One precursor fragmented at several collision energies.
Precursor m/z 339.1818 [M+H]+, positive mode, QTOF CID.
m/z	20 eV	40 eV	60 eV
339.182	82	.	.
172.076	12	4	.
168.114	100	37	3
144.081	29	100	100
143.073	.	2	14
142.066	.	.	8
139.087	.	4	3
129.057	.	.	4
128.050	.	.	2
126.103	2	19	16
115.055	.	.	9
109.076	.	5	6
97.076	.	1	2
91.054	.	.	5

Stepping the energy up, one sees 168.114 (C8H14N3O+) lose its lead to 144.081 (C10H10N+).
formula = C19H22N4O2
smiles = Cc1nc(C2CCCN(C(=O)Cc3c[nH]c4c(C)cccc34)C2)no1
